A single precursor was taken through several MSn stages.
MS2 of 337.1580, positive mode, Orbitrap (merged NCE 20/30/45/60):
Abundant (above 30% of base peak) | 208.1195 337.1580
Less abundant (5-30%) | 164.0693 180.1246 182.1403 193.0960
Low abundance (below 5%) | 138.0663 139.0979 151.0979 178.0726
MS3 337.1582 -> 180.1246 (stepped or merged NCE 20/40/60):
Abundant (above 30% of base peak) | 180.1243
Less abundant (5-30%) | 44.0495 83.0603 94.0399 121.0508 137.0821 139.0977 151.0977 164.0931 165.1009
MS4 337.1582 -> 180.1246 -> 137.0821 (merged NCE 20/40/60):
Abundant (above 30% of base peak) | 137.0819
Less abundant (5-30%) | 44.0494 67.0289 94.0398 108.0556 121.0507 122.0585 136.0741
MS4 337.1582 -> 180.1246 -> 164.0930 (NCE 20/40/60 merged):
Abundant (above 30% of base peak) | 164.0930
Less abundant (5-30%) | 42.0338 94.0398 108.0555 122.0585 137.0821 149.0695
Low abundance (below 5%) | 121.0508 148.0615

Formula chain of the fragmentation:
C15H19F2N6O+ -(C7H5F2NO)-> C8H14N5+ -(C2H5N)-> C6H9N4+
C15H19F2N6O+ -(C7H5F2NO)-> C8H14N5+ -(CH4)-> C7H10N5+
What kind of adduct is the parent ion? [M+H]+. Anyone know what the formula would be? C15H18F2N6O. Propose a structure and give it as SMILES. CN(C)c1ncc(NC(=O)Nc2cc(F)cc(F)c2)c(N(C)C)n1.
